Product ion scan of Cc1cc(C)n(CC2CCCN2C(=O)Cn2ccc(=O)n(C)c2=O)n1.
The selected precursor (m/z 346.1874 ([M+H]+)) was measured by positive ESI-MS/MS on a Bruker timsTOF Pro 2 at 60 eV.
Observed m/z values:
82.029	100
82.065	3
84.081	26
96.081	4
112.076	37
125.085	4
138.092	3
139.051	18
151.087	5
165.103	9
193.098	33
250.119	4
